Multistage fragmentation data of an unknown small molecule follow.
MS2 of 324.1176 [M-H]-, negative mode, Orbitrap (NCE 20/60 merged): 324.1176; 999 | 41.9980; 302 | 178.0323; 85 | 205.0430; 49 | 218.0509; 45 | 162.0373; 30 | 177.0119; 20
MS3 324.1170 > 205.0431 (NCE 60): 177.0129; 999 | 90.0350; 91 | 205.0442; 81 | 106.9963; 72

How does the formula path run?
C18H18N3OS- -(C8H9N)-> C10H9N2OS-
{"formula": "C18H19N3OS", "name": "2-(4-toluidinomethyl)-5,6,7,8-tetrahydro[1]benzothieno[2,3-d]pyrimidin-4-ol", "smiles": "Cc1ccc(NCc2nc3sc4c(c3c(=O)[nH]2)CCCC4)cc1"}
